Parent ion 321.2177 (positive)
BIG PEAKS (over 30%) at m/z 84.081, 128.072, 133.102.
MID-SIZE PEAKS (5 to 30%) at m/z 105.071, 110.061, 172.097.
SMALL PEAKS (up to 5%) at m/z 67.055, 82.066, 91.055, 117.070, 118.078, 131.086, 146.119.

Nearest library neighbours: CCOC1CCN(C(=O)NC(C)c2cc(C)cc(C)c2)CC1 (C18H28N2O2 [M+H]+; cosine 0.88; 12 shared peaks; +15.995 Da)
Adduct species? [M+H]+
Candidate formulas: C18H28N2O3 (+1.3 ppm), C16H30F2N2S (+2.0 ppm), C18H31ClF2 (+6.8 ppm), C15H32N2O3S (-9.2 ppm); 16 CHNOPSFCl formulas within 10 ppm
Molecular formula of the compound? C18H28N2O3
Formula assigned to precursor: C18H29N2O3+
Which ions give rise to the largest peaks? 172.097 C8H14NO3+; 146.119 C7H16NO2+; 133.102 C10H13+; 128.072 C6H10NO2+; 110.061 C6H8NO+; 105.071 C8H9+; 84.081 C5H10N+
Detected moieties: alcohol; urea; benzene ring; piperidine
What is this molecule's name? 3-(2-hydroxyethoxy)-N-[(2,4,6-trimethylphenyl)methyl]piperidine-1-carboxamide
Which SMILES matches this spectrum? c1(C)cc(C)cc(C)c1CNC(=O)N1CCCC(OCCO)C1
Instrument: Bruker timsTOF Pro 2
Which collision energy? 40 eV
Collision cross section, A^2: 175.6
